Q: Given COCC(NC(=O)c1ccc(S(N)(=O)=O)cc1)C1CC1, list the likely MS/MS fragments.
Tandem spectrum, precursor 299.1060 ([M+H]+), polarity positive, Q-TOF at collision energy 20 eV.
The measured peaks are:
strong (>30%): 184.007 267.081 299.107
medium (5-30%): 201.034 99.081 257.059 67.055
weak (<5%): 225.032
CCS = 172.6
